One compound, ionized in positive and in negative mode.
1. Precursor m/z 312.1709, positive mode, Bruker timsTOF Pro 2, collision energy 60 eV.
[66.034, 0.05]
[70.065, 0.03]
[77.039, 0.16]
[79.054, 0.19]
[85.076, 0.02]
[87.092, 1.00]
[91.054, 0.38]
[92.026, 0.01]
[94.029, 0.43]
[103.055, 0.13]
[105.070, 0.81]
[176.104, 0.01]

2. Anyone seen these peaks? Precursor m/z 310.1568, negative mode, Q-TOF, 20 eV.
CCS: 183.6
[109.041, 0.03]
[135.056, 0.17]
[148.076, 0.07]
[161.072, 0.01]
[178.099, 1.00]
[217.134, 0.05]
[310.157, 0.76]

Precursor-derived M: 311.1636 from 312.1709 as [M+H]+; 311.1641 from 310.1568 as [M-H]-.
formula	C18H21N3O2
fragments	from the [M+H]+ precursor, 105.070 C8H9+; 94.029 C5H4NO+; 91.054 C7H7+; 87.092 C4H11N2+; 79.054 C6H7+
smiles	O=C(CCc1ccccc1)N1CCN(C(=O)c2ccc[nH]2)CC1
